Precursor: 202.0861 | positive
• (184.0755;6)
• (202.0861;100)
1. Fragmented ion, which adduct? [M+H]+
2. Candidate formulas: C12H11NO2 (-0.8 ppm), C7H12ClN5 (+3.5 ppm), C5H11N7S (-4.2 ppm); 4 CHNOPSFCl formulas within 5 ppm
3. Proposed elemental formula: C12H11NO2
4. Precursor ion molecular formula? C12H12NO2+
5. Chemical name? 2,4-dimethylquinoline-3-carboxylic Acid
6. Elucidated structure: Cc1c(C(=O)O)c(C)nc2ccccc12
7. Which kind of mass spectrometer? Orbitrap ID-X
8. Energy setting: NCE 20%
